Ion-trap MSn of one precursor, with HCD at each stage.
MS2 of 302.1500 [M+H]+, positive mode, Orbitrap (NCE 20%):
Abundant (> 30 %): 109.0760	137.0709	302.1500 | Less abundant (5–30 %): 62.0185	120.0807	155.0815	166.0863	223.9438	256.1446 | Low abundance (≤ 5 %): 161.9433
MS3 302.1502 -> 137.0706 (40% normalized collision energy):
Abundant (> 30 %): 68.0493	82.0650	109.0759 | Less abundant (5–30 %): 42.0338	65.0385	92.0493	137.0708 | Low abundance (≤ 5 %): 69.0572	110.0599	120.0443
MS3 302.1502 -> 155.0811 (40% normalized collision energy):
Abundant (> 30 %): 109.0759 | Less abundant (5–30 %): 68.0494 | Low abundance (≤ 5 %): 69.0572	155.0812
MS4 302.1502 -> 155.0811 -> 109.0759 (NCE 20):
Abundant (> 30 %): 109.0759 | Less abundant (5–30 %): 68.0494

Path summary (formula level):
C16H20N3O3+ -(C9H11NO2)-> C7H9N2O+
Neutral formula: C16H19N3O3. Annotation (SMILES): c1(CC(NC(=O)Cc2c(C)n[nH]c2C)C(=O)O)ccccc1.
